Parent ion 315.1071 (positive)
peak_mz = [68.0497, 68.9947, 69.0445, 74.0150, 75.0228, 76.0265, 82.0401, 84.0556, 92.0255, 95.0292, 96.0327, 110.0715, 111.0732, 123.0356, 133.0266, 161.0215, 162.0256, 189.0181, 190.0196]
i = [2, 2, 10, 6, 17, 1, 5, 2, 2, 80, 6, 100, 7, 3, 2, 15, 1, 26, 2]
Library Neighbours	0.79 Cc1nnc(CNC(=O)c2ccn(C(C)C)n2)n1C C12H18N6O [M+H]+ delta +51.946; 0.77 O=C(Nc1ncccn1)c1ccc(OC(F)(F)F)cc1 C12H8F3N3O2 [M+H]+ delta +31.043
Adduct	[M+H]+
Neutral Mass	314.0991
Formula	C13H13F3N4O2
Groups	amide, benzene ring, trifluoromethyl
Smiles	Cn1cnnc1CCNC(=O)c1ccc(OC(F)(F)F)cc1
Instrument	Bruker timsTOF Pro 2
Collision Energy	60 eV
Ccs	171.3
